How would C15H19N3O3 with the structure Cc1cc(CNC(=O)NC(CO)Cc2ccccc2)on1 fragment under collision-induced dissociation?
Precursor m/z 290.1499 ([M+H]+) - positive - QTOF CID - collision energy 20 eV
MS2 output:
SMALL PEAKS (≤ 5 %): m/z 96.0446 [C5H6NO+] 272.1397 [C15H18N3O2+] 290.1496 [C15H20N3O3+]
MID-SIZE PEAKS (5–30 %): m/z 91.0546 [C7H7+] 113.0714 [C5H9N2O+] 134.0970 [C9H12N+]
BIG PEAKS (> 30 %): m/z 117.0702 [C9H9+] 152.1074 [C9H14NO+]
CCS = 167.1
